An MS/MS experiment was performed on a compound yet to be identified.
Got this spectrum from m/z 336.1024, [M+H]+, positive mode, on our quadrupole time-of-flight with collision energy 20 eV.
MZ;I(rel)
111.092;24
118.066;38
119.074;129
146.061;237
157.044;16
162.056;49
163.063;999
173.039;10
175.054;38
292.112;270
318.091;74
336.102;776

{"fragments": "318.091 C15H16N3O3S+; 292.112 C14H18N3O2S+; 163.063 C9H9NO2+; 146.061 C9H8NO+; 119.074 C8H9N+", "formula": "C15H17N3O4S", "smiles": "CC(C)c1nc(S(=O)(=O)N2CCc3cc(C(=O)O)ccc32)c[nH]1"}
